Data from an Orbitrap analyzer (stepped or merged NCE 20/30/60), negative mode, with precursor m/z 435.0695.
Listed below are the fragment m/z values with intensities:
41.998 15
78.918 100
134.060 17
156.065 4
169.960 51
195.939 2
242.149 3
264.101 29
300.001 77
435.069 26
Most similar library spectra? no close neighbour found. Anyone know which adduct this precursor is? [M-H]-. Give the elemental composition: C23H21BrN2O2. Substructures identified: amide; benzene ring; aryl bromide. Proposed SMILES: Cc1ccc(C(=O)NC(Cc2ccccc2)C(=O)Nc2ccc(Br)cc2)cc1.
